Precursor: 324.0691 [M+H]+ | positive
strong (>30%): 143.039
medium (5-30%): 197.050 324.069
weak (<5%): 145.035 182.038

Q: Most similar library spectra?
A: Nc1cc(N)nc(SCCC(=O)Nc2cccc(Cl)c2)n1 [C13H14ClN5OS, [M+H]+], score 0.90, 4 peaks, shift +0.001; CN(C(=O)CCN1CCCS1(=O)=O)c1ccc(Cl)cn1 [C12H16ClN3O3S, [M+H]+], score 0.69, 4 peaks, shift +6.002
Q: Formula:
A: C13H14ClN5OS
Q: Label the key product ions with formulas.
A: 197.050 C7H9N4OS+; 182.038 C7H8N3OS+; 143.039 C4H7N4S+
Q: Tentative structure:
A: Nc1cc(N)nc(SCCC(=O)Nc2ccccc2Cl)n1
Q: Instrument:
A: Bruker timsTOF Pro 2
Q: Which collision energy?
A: 20 eV
Q: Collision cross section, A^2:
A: 172.3
